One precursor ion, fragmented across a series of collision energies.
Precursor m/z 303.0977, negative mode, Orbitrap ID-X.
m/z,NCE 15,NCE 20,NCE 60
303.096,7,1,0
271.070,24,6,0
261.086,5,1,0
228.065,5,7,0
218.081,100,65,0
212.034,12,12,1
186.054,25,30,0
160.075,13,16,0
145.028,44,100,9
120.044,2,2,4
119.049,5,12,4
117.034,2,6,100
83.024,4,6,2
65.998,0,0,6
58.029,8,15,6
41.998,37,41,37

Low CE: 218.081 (C12H12NO3-) most intense. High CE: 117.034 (C8H5O-) most intense.
Ionized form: [M-H]-
Formula: C15H16N2O5
Suggested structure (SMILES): COC(=O)C1C2c3ccccc3OC1(C)NC(=O)N2C(C)=O
